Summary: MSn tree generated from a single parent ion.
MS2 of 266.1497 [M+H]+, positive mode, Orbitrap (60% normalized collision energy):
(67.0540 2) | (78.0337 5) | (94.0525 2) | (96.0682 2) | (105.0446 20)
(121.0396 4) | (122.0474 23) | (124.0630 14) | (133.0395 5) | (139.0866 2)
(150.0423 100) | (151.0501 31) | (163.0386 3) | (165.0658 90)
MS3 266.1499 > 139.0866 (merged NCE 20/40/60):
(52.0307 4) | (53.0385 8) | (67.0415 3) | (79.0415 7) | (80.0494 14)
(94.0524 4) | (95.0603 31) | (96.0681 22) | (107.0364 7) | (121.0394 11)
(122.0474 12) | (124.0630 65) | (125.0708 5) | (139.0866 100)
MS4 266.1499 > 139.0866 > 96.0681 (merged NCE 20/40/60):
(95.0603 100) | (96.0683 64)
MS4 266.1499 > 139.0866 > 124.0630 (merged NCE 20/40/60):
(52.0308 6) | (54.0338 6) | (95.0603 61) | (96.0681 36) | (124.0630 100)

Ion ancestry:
C13H20N3O3+ -(C6H9NO2)-> C7H11N2O+ -(C2H3O)-> C5H8N2+
C13H20N3O3+ -(C6H9NO2)-> C7H11N2O+ -(CH3)-> C6H8N2O+
- Candidate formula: C13H19N3O3
- Resolved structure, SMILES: COc1ccc(NC(=O)NCC2CCCO2)c(C)n1
